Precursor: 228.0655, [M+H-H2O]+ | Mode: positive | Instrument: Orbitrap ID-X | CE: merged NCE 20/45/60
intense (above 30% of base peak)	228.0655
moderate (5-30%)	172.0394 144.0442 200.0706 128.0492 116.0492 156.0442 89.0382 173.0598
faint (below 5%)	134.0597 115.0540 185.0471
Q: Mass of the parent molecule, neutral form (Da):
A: 245.0688
Q: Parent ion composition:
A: C13H10NO3+
Q: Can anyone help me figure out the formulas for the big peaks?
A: 200.0706 C12H10NO2+; 172.0394 C10H6NO2+; 156.0442 C10H6NO+; 144.0442 C9H6NO+; 128.0492 C9H6N+
Q: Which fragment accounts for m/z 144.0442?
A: C9H6NO+
Q: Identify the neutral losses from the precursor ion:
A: CO (carbon monoxide) to 200.0706
Q: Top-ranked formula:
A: C13H11NO4
Q: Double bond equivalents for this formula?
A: 9
Q: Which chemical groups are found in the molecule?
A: carboxylic acid, benzene ring
Q: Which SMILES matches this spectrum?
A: c1cc2c(cc1-c1c[nH]cc1C(=O)O)OCCO2
